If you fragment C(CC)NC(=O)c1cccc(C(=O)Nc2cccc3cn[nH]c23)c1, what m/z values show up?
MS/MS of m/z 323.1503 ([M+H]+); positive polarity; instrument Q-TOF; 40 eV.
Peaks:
264.077:45 236.082:37 235.074:7 218.071:21 210.067:21 209.071:17 208.080:18 193.075:8 191.061:36 190.086:100 181.076:23 180.081:10 166.065:15 162.092:34 133.028:22 120.045:37 104.026:7 103.018:8 92.050:17
